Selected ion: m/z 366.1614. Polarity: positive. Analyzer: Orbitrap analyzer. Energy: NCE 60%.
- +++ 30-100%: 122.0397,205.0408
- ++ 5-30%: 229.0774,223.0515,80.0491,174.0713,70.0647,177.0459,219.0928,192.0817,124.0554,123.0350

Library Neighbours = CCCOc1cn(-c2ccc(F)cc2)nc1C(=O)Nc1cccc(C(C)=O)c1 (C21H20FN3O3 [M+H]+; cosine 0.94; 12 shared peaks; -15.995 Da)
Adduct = [M+H]+
Formula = C21H20FN3O2
Rdbe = 13
Groups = amide, benzene ring, pyrazole, aryl fluoride
Smiles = CCCOc1cn(-c2ccc(F)cc2)nc1C(=O)N1CCc2ccccc21
